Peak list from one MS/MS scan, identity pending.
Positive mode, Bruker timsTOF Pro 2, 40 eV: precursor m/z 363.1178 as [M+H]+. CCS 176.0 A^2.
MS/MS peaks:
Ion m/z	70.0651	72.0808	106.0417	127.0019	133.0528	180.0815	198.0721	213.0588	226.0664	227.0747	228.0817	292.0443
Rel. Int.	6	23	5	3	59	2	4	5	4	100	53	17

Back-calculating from [M+H]+, 363.1178 - 1.0073 yields a neutral mass of 362.1105 Da.
Against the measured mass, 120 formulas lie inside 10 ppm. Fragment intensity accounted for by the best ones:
C11H19N6O6P +0.4 ppm, 100%
C11H19FN8OS2 -0.6 ppm, 100%
C18H19FN2O3S +1.3 ppm, 100%
C10H15FN8O6 +1.8 ppm, 100%
Spectrum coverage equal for C18H19FN2O3S and C11H19N6O6P. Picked C18H19FN2O3S, +1.3 ppm, RDBE 10.
Proposed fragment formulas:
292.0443 C14H11FNO3S+, loss of pyrrolidine (C4H9N)
72.0808 C4H10N+, loss of C14H10FNO3S
70.0651 C4H8N+, loss of C14H12FNO3S; pyrrolinium (proline/pyrrolidine immonium)
Solution: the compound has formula C18H19FN2O3S and SMILES Cc1cccc(NS(=O)(=O)c2ccccc2F)c1C(=O)N1CCCC1.
